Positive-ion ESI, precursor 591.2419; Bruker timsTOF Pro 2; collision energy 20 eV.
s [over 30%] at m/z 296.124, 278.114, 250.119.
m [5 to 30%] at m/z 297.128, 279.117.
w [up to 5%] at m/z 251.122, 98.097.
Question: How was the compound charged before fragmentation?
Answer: [2M+H]+
Question: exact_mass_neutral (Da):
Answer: 295.1168
Question: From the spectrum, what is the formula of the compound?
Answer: C13H17N3O5
Question: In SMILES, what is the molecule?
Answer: O=C(Cn1ccc(=O)[nH]c1=O)NC1(C(=O)O)CCCCC1
